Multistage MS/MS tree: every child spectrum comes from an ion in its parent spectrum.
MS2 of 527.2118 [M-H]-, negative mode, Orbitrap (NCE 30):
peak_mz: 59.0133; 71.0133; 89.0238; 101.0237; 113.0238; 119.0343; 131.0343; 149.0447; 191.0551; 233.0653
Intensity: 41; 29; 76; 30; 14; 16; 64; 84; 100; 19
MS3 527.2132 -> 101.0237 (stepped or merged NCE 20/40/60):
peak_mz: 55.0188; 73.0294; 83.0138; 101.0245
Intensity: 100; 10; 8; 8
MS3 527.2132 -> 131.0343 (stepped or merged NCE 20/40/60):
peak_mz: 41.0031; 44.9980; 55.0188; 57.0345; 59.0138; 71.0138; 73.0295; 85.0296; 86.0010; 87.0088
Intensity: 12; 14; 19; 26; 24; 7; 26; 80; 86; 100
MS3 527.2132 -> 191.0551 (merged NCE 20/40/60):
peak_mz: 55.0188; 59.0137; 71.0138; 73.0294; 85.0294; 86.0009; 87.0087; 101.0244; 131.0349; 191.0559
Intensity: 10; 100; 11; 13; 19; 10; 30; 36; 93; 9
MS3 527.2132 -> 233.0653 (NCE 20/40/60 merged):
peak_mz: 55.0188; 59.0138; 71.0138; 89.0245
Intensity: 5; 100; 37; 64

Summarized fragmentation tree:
C25H35O12- -(C21H30O9)-> C4H5O3-
C25H35O12- -(C20H28O8)-> C5H7O4-
C25H35O12- -(C18H24O6)-> C7H11O6-
C25H35O12- -(C16H22O5)-> C9H13O7-
{"formula": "C25H36O12", "smiles": "OCC=CC#CC#CC=CCCC(CCO)OC1OC(CO)C(O)C(O)C1OC1OCC(O)C(O)C1O", "name": "Coreoside b"}
